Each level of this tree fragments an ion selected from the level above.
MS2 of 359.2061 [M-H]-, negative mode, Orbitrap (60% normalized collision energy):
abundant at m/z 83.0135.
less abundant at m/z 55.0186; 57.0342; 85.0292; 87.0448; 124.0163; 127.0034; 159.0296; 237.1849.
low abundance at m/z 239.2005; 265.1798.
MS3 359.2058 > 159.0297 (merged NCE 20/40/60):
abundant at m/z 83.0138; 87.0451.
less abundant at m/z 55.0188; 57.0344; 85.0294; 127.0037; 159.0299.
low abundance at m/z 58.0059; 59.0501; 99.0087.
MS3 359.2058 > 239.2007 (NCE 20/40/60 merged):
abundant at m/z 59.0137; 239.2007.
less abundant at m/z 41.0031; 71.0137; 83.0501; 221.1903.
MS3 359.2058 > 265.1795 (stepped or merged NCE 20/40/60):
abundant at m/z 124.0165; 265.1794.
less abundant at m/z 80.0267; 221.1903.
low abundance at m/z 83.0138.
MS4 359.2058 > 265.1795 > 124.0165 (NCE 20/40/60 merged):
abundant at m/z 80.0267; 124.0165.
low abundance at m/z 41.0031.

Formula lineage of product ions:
C18H31O7- -(C12H24O2)-> C6H7O5-
C18H31O7- -(C3H4O5)-> C15H27O2-
C18H31O7- -(C2H6O4)-> C16H25O3- -(C10H21)-> C6H4O3-
Q: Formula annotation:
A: C18H32O7
Q: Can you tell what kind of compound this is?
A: Carboxylic acids and derivatives / Tricarboxylic acids and derivatives
Q: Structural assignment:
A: CCCCCCCCCCC(C(=O)O)C(O)(CCC(=O)OC)C(=O)O
